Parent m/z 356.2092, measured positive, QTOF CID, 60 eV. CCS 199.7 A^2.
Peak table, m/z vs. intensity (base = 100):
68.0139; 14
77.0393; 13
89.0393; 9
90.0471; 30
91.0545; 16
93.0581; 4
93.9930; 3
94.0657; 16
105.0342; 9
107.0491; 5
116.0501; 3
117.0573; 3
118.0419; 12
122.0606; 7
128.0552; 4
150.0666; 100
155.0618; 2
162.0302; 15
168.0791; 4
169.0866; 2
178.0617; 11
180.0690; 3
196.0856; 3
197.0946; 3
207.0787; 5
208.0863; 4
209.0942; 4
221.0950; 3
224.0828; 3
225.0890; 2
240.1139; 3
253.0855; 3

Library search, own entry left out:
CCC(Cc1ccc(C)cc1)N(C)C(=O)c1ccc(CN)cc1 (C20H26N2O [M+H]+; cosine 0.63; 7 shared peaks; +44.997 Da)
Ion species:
[M+H]+
Possible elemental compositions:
C16H26FN5O3 (-0.1 ppm), C16H34FNO2S2 (+1.2 ppm), C19H25N5O2 (+3.1 ppm); 33 CHNOPSFCl formulas within 10 ppm
Candidate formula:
C19H25N5O2
Assigned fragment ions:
162.0302 C7H4N3O2+, 150.0666 C7H8N3O+, 94.0657 C6H8N+, 91.0545 C7H7+, 90.0471 C7H6+
Output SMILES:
C=CCN(C)Cc1ccc(C(=O)Nc2c(C(C)C)n[nH]c2C(N)=O)cc1
Name:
4-(4-{[methyl(prop-2-en-1-yl)amino]methyl}benzamido)-3-(propan-2-yl)-1H-pyrazole-5-carboxamide
